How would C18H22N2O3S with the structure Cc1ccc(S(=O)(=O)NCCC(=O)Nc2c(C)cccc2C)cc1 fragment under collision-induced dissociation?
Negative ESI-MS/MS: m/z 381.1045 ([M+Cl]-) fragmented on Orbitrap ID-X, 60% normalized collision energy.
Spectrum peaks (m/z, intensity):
41.0030  15; 106.0662  10; 120.0819  100; 155.0174  4; 162.0925  2; 170.0283  58
